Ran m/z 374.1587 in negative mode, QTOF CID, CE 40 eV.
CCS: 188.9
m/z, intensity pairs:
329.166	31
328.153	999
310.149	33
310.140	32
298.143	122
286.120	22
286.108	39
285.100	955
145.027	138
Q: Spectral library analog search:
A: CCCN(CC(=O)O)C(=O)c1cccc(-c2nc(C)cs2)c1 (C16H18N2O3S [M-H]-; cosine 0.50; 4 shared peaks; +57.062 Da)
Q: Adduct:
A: [M+HCOO]-
Q: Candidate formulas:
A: C17H22F3NO2 (+0.7 ppm), C10H22F3N7S (-1.4 ppm), C12H20FN7O3 (-2.0 ppm), C14H23F4NO3 (-2.8 ppm), C15H27N3OS2 (+2.9 ppm); 39 CHNOPSFCl formulas within 10 ppm
Q: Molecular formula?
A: C17H22F3NO2
Q: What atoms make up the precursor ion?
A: C18H23F3NO4-
Q: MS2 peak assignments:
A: 328.153 C17H21F3NO2-; 310.140 C17H19F3NO-; 298.143 C16H19F3NO-; 145.027 C7H4F3-
Q: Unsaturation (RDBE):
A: 6
Q: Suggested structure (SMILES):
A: CCCC(NC(=O)C1CCOCC1)c1cccc(C(F)(F)F)c1
Q: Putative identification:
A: N-{1-[3-(trifluoromethyl)phenyl]butyl}oxane-4-carboxamide
